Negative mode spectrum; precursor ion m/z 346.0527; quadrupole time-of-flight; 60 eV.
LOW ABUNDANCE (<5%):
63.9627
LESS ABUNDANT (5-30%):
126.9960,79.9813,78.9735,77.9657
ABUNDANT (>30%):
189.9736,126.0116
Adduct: [M-H]-
Formula: C14H18ClNO5S
Precursor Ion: C14H17ClNO5S-
Fragments: 189.9736 C6H5ClNO2S-, 79.9813 H2NO2S-, 78.9735 HNO2S-, 77.9657 NO2S-
Rdbe: 6
Smiles: C(=O)(O)C(CNS(=O)(=O)c1ccc(Cl)cc1)C1CCOCC1
Name: 3-(4-chlorobenzenesulfonamido)-2-(oxan-4-yl)propanoic acid
